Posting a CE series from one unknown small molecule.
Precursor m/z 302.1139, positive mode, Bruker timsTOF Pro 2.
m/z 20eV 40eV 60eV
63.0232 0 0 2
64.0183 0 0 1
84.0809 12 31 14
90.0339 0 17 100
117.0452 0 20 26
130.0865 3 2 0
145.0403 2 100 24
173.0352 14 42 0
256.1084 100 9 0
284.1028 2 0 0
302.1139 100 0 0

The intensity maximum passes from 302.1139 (C15H16N3O4+) at low energy to 90.0339 (C6H4N+) at high energy.
1. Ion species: [M+H]+
2. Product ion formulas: 256.1084 C14H14N3O2+, 173.0352 C9H5N2O2+, 145.0403 C8H5N2O+, 117.0452 C7H5N2+, 90.0339 C6H4N+, 84.0809 C5H10N+
3. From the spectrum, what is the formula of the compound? C15H15N3O4
4. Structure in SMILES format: O=C(O)C1CCCCN1C(=O)c1n[nH]c(=O)c2ccccc12
5. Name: (2R)-1-(4-oxo-3,4-dihydrophthalazine-1-carbonyl)piperidine-2-carboxylic acid
